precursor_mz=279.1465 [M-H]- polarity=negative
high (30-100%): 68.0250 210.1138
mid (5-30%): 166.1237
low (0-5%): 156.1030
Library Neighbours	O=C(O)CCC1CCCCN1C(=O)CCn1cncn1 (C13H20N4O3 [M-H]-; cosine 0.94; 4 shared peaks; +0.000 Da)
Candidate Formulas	C13H20N4O3 (+0.8 ppm), C11H22F2N4S (+1.6 ppm), C13H28O2S2 (+2.5 ppm), C10H21FN4O4 (-3.2 ppm), C8H21ClN8O (+3.9 ppm)
Formula	C13H20N4O3
Groups	carboxylic acid; amide; piperidine
Smiles	O=C(O)CCC1CCCN(C(=O)CCn2cncn2)C1
Instrument	Orbitrap ID-X
Collision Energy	NCE 30%
